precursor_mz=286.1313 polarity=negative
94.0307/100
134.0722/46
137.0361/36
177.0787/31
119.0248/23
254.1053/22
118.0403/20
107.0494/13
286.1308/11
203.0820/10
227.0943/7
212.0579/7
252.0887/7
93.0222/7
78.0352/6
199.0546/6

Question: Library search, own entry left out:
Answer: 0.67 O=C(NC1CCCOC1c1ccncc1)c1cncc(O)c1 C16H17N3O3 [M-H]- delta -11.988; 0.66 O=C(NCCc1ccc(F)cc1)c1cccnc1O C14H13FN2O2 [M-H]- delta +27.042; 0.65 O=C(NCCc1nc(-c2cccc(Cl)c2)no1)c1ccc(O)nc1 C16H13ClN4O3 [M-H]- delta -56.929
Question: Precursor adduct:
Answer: [M-H]-
Question: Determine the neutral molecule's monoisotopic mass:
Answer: 287.1382
Question: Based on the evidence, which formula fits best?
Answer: C14H17N5O2
Question: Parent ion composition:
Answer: C14H16N5O2-
Question: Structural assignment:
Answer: COc1ncccc1C(=O)N1CCCCC1c1nc[nH]n1
Question: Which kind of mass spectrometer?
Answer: Bruker timsTOF Pro 2
Question: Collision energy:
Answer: 40 eV
Question: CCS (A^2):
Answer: 168.3
